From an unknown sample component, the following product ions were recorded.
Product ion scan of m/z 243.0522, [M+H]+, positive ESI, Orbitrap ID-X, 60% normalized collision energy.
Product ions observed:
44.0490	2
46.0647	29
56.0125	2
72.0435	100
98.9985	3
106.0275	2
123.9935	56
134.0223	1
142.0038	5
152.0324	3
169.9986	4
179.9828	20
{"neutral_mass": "242.0458", "precursor_ion": "C10H12ClN2O3+", "fragments": "123.9935 C6H3ClN+, 72.0435 C3H6NO+, 46.0647 C2H8N+", "formula": "C10H11ClN2O3", "rdbe": "6", "smiles": "CN(C)C(=O)Nc1ccc(Cl)c(C(=O)O)c1", "name": "2-chloro-5-[(dimethylcarbamoyl)amino]benzoic acid"}
